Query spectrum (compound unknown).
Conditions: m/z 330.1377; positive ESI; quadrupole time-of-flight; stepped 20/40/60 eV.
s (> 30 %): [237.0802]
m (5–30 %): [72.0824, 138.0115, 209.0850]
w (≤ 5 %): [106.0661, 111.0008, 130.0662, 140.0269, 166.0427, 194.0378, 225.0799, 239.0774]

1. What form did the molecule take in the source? [M+H]+
2. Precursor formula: C18H21ClN3O+
3. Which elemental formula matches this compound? C18H20ClN3O
4. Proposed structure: CN(CCc1ccncc1)C1CCN(c2ccccc2Cl)C1=O
